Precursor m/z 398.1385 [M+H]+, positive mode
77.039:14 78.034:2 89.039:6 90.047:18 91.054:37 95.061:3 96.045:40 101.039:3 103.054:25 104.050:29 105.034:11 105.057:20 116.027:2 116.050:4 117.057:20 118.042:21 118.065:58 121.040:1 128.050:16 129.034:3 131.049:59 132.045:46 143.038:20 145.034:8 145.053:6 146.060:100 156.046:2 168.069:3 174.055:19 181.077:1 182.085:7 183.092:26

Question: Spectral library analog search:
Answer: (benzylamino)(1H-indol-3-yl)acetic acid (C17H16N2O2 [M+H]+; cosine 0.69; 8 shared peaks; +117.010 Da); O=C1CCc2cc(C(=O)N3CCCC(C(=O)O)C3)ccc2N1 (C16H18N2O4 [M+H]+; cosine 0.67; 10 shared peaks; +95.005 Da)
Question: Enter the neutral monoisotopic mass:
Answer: 397.1306
Question: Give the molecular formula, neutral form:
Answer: C20H20ClN5O2
Question: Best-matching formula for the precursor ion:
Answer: C20H21ClN5O2+
Question: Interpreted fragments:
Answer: 146.060 C9H8NO+; 132.045 C8H6NO+; 131.049 C9H7O+; 118.065 C8H8N+; 91.054 C7H7+
Question: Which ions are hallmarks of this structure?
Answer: 91.054 = benzyl/tropylium
Question: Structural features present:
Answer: amide, benzene ring, pyridine, pyrazole, aryl chloride
Question: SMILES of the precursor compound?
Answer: Cc1nn(CC(=O)NCc2ccc(C(=O)Nc3ccncc3)cc2)c(C)c1Cl
Question: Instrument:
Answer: Bruker timsTOF Pro 2
Question: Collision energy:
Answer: 60 eV
Question: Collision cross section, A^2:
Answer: 197.6
